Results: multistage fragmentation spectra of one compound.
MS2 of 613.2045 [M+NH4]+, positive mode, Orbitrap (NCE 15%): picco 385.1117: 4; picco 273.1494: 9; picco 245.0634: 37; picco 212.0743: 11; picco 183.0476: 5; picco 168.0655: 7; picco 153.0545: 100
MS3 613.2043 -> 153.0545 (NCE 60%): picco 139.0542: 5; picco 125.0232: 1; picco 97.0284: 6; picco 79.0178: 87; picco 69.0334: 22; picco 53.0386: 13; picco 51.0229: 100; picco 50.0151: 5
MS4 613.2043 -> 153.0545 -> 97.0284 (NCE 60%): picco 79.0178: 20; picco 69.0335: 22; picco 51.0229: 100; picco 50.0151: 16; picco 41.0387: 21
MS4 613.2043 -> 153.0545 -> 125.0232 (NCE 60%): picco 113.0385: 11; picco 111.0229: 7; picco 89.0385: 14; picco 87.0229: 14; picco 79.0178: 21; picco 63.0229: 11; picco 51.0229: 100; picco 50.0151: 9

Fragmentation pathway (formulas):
C31H37N2O7S2+ -(C23H28N2O4S2)-> C8H9O3+ -(C3H4O)-> C5H5O2+
C31H37N2O7S2+ -(C23H28N2O4S2)-> C8H9O3+ -(C2H4)-> C6H5O3+
{"formula": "C31H33NO7S2", "class": "Benzenoids > Benzene and substituted derivatives > Biphenyls and derivatives", "smiles": "CCOC(=O)c1ccc(CN(Cc2ccc(-c3cccc(S(C)(=O)=O)c3)cc2)S(=O)(=O)c2c(C)cc(C)cc2C)o1"}
